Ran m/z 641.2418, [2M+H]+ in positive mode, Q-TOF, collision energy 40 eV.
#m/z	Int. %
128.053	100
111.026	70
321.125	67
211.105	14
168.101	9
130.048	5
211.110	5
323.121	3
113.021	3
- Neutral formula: C14H19F3N2OS
- Candidate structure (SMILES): O=C(NCCc1cccs1)NC1CCC(C(F)(F)F)CC1
